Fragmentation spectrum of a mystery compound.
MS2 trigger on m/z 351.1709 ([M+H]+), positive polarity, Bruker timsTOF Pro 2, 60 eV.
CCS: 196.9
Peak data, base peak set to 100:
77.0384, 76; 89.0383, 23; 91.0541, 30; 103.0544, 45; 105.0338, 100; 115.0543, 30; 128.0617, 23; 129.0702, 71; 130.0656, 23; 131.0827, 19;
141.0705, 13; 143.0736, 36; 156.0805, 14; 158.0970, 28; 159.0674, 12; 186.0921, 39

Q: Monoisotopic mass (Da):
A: 350.1630
Q: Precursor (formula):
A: C21H23N2O3+
Q: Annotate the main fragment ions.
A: 105.0338 C7H5O+; 103.0544 C8H7+; 77.0384 C6H5+
Q: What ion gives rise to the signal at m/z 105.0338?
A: C7H5O+
Q: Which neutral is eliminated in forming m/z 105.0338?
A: C14H18N2O2
Q: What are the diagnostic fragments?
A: 91.0541 = benzyl/tropylium, 77.0384 = phenyl
Q: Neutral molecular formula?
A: C21H22N2O3
Q: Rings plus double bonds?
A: 12
Q: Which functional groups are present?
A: amide; methoxy; benzene ring
Q: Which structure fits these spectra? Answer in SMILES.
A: c1(NC(=O)CCCc2ncc(-c3ccccc3)o2)ccc(COC)cc1
